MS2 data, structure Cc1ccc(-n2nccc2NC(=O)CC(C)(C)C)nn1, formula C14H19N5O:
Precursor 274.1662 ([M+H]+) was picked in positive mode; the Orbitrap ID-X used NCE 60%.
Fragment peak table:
M/Z: 41.0384, 43.0541, 57.0696, 80.0491, 81.0569, 93.0444, 107.0600, 109.0631, 110.0709, 121.0757, 122.0710, 134.0710, 135.0662, 159.0662, 176.0929
Int.: 9, 8, 100, 16, 14, 23, 8, 46, 14, 7, 6, 7, 8, 20, 58
